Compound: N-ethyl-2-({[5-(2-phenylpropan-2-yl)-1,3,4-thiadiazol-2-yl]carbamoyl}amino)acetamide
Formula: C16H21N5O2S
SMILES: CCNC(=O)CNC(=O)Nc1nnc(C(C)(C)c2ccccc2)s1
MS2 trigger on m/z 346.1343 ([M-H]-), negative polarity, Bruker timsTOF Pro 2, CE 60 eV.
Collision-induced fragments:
strong (>30%): 72.9851 127.0517 218.0755
